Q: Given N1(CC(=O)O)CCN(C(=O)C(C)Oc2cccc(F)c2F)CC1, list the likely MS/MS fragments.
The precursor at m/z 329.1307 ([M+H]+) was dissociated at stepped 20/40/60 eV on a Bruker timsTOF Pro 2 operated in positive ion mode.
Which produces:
# Big peaks
329.1316 [C15H19F2N2O4+]
# Mid-size peaks
99.0919 [C5H11N2+] / 109.0455 / 127.0362 [C7H5F2+] / 145.0981 [C6H13N2O2+] / 157.0469 [C8H7F2O+] / 171.1139 [C8H15N2O2+] / 283.1254 [C14H17F2N2O2+]
CCS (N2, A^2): 175.5
